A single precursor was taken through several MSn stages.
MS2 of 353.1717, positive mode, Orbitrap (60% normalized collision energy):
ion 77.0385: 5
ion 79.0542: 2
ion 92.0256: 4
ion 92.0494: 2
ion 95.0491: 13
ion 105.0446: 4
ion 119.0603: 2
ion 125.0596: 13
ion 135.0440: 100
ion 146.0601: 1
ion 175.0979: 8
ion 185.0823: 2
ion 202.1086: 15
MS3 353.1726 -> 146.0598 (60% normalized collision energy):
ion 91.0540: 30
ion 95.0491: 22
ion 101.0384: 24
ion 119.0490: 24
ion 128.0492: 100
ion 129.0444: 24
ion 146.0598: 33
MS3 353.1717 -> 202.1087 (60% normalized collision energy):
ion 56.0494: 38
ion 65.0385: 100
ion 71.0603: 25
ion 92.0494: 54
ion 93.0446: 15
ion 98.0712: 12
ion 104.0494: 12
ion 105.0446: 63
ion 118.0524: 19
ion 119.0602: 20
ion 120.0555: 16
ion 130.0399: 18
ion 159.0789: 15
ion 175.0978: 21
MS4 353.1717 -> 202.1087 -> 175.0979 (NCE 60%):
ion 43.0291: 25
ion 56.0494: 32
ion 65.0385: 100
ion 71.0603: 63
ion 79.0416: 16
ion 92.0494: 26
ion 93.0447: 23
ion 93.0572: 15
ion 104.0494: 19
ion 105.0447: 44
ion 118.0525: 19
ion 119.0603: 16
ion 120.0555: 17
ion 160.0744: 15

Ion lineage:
C18H21N6O2+ -(C9H13N5O)-> C9H8NO+
C18H21N6O2+ -(C8H9NO2)-> C10H12N5+ -(CHN)-> C9H11N4+
Q: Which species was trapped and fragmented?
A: [M+H]+
Q: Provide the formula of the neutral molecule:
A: C18H20N6O2
Q: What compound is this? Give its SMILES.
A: CCc1nc(C2CN(C(=O)c3ccc(OC)cc3)Cc3cn[nH]c32)n[nH]1
Q: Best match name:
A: 3-ethyl-5-[5-(4-methoxybenzoyl)-2H,4H,5H,6H,7H-pyrazolo[4,3-c]pyridin-7-yl]-4H-1,2,4-triazole
